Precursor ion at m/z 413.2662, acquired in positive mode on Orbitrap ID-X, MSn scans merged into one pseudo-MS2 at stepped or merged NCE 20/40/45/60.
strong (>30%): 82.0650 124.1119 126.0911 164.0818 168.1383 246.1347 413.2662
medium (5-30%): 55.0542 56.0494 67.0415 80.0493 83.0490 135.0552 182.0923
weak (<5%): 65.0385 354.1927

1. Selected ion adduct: [M+H]+
2. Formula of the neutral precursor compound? C22H32N6O2
3. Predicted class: Organoheterocyclic compounds / Piperidines
4. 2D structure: CC(C)N1CCC(CC(=O)N2CCc3c(c(-c4nc(C5CC5)no4)nn3C)C2)CC1
